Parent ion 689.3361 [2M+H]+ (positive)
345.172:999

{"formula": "C18H21FN4O2", "instrument": "Bruker timsTOF Pro 2", "collision_energy": "20 eV", "ccs": "262.6"}
